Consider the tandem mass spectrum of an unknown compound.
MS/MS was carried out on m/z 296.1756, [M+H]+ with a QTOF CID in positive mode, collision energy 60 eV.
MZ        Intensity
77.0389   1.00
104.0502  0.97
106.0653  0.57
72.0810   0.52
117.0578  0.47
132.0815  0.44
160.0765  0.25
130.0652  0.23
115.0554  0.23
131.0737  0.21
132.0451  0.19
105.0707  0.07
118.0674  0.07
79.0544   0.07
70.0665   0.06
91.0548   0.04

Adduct [M+H]+ -> M = 296.1756 - 1.0073 = 295.1683 Da
Considering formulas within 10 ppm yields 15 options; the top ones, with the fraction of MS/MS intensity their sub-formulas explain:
C18H21N3O -0.5 ppm, 99%
C15H22FN3O2 -4.3 ppm, 100%
C11H18FN9 +4.8 ppm, 95%
C16H26NO2P -6.1 ppm, 99%
C17H26ClNO -6.7 ppm, 82%
Tied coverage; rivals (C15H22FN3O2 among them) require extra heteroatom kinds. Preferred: C18H21N3O, -0.5 ppm, RDBE 10.
Proposed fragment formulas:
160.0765 C10H10NO+, loss of C8H12N2
132.0815 C9H10N+, loss of C9H12N2O
130.0652 C9H8N+, loss of C9H14N2O
117.0578 C8H7N+, loss of C10H15N2O
115.0554 C9H7+, loss of C9H15N3O
106.0653 C7H8N+, loss of C11H14N2O
104.0502 C7H6N+, loss of C11H16N2O
77.0389 C6H5+, loss of C12H17N3O; phenyl
72.0810 C4H10N+, loss of C14H12N2O
Product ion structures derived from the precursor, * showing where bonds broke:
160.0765 *C1CCN(c2ccccc2)C1=O
117.0578 *CCN(*)c1ccccc1
106.0653 *CCc1ccncc1
104.0502 *CCc1ccncc1
Confirmed: CN(CCc1ccncc1)C1CCN(c2ccccc2)C1=O (C18H21N3O).
